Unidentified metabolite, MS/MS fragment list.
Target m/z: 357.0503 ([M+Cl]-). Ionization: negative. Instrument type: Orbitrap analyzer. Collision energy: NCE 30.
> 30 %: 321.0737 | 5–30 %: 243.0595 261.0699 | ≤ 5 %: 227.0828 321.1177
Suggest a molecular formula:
C15H18N2O2S2
Annotated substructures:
amide, alcohol, thioether, benzene ring, indole
Proposed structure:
O=C(NCC1(O)CSCCSC1)c1cc2ccccc2[nH]1
Annotated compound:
N-[(6-hydroxy-1,4-dithiepan-6-yl)methyl]-1H-indole-2-carboxamide
